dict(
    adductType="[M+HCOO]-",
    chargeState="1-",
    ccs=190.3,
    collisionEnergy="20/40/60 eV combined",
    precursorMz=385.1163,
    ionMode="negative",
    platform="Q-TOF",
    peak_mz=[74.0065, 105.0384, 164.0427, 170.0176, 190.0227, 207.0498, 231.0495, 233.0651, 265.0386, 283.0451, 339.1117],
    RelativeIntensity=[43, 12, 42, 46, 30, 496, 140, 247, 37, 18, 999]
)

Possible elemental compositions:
C12H19F3N4O2S (0.0 ppm), C13H24O8S (-3.2 ppm), C11H25N4O2PS2 (+7.2 ppm), C14H26ClFN2S2 (-8.5 ppm); 71 CHNOPSFCl formulas within 10 ppm
Which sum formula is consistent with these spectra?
C12H19F3N4O2S
The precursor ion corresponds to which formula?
C13H20F3N4O4S-
Fragment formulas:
339.1117 C12H18F3N4O2S-, 207.0498 C6H6F3N4O-, 170.0176 C6H2F2N3O-, 164.0427 C5H5F3N3-, 74.0065 C2H4NS-
Neutral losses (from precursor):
CH2O2 (formic acid from the adduct) to 339.1117
Molecular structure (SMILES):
O=C(NCCS(=O)C(C)(C)C)Nc1cnn(CC(F)(F)F)c1
